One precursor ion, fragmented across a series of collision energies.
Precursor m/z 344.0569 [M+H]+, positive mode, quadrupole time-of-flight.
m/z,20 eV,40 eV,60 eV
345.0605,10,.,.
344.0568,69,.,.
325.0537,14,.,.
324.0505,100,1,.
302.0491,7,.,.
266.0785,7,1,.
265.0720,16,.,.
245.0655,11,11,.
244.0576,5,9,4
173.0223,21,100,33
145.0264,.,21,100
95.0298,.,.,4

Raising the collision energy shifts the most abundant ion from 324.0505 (C15H12F2NO3S+) to 145.0264 (C7H4F3+).
FRAGMENTS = 324.0505 C15H12F2NO3S+; 265.0720 C14H10F3NO+; 145.0264 C7H4F3+
FORMULA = C15H12F3NO3S
SMILES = c1cc(C(=O)Nc2ccc(S(C)(=O)=O)cc2)cc(C(F)(F)F)c1
